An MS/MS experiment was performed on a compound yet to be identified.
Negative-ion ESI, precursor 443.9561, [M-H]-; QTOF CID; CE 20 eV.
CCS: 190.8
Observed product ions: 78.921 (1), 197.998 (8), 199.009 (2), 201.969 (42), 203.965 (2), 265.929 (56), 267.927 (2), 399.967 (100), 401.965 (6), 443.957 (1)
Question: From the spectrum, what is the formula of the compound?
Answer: C16H13BrFNO6S
Question: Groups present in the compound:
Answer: carboxylic acid; aniline nitrogen; sulfonamide; benzene ring; aryl fluoride; aryl bromide
Question: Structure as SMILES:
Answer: CN(c1ccc(Br)cc1F)S(=O)(=O)c1cc2c(c(C(=O)O)c1)OCCO2
